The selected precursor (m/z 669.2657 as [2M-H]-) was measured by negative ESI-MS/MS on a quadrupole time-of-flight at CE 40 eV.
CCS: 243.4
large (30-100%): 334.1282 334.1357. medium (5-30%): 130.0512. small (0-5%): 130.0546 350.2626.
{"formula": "C17H21NO6", "fragments": "334.1282 C17H20NO6-; 130.0512 C5H8NO3-", "smiles": "c1ccc(OCC)c2c1CC(C(=O)N1CCOC(C(=O)O)C1)CO2"}
